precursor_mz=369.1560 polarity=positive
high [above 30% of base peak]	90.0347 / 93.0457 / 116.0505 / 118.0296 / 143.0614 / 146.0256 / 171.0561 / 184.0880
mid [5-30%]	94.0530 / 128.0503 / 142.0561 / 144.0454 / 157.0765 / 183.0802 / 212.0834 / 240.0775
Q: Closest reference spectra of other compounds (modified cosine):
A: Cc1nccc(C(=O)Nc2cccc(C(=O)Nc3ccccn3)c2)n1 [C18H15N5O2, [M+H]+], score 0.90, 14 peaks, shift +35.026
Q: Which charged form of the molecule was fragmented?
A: [M+H]+
Q: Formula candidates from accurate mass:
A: C12H25F4N2O4P (-0.2 ppm), C19H20N4O4 (+0.7 ppm), C21H24ClF3 (-8.5 ppm); 85 CHNOPSFCl formulas within 10 ppm
Q: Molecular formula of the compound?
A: C19H20N4O4
Q: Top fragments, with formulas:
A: 184.0880 C11H10N3+, 171.0561 C10H7N2O+, 146.0256 C8H4NO2+, 143.0614 C9H7N2+, 118.0296 C7H4NO+, 116.0505 C8H6N+, 93.0457 C5H5N2+, 90.0347 C6H4N+
Q: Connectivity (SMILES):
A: c1(C(=O)Nc2cccc(C(=O)N3CCCCC3C(=O)O)c2)ccnc(C)n1
Q: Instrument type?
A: Bruker timsTOF Pro 2
Q: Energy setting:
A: 60 eV
Q: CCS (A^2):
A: 193.3
